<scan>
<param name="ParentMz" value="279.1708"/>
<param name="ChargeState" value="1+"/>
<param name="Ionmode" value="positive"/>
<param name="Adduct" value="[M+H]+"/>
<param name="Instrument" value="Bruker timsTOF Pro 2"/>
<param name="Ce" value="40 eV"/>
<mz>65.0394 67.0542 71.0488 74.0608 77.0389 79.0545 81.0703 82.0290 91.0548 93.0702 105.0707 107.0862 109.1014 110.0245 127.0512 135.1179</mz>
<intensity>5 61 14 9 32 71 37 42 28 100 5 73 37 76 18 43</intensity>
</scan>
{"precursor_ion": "C15H23N2O3+", "fragments": "135.1179 C10H15+; 110.0245 C5H4NO2+; 109.1014 C8H13+; 107.0862 C8H11+; 93.0702 C7H9+; 82.0290 C4H4NO+; 79.0545 C6H7+; 67.0542 C5H7+", "formula": "C15H22N2O3", "name": "N-{1-oxaspiro[5.5]undecan-4-yl}-2-(1,2-oxazol-3-yl)acetamide", "smiles": "O=C(Cc1ccon1)NC1CCOC2(CCCCC2)C1"}
